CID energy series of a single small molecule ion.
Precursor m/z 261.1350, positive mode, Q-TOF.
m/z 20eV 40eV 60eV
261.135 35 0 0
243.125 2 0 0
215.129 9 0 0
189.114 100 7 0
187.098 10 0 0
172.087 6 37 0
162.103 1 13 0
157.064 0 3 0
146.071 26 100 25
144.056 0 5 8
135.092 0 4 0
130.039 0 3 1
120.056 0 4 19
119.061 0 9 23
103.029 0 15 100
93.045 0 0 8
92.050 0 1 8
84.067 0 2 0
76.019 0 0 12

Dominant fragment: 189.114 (C10H13N4+) at low energy, 103.029 (C6H3N2+) at high energy.
- Precursor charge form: [M+H]+
- Composition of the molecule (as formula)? C13H16N4O2
- Structure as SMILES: CC(O)C(=O)N1CCN(c2cccc(C#N)n2)CC1
